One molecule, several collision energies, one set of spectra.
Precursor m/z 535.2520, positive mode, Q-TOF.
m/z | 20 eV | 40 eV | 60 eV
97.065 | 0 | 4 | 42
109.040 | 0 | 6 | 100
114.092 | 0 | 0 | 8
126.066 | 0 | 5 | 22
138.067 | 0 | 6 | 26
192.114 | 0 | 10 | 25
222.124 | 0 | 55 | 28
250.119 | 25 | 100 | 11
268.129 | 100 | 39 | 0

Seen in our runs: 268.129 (C12H18N3O4+) tops the low-energy scan, 109.040 (C5H5N2O+) tops the high-energy scan.
{"adduct": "[2M+H]+", "fragments": "268.129 C12H18N3O4+, 250.119 C12H16N3O3+, 222.124 C11H16N3O2+, 192.114 C10H14N3O+, 138.067 C6H8N3O+, 126.066 C5H8N3O+, 109.040 C5H5N2O+, 97.065 C6H9O+", "formula": "C12H17N3O4", "smiles": "Cc1cc(C(=O)NCC2(C(=O)O)CCOCC2)n[nH]1"}
